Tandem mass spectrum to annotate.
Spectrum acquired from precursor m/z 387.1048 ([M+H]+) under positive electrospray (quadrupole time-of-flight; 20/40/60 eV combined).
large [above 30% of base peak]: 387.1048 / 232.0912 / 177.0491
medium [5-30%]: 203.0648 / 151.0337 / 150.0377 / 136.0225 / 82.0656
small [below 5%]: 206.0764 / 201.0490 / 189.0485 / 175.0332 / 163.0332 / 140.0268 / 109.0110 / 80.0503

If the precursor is [M+H]+, then M = 387.1048 - 1.0073 = 386.0975 Da.
Of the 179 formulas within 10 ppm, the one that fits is C19H19ClN4OS (+1.8 ppm, RDBE 12).
Top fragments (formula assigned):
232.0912 C12H14N3S+, loss of C7H6ClNO
189.0485 C10H9N2S+, loss of C9H11ClN2O
136.0225 C7H6NS+, loss of C12H14ClN3O
82.0656 C5H8N+, loss of C14H12ClN3OS
80.0503 C5H6N+, loss of C14H14ClN3OS
All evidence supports C19H19ClN4OS with the connectivity O=C(CN1CCN(c2nc3ccccc3s2)CC1)Nc1ccccc1Cl.
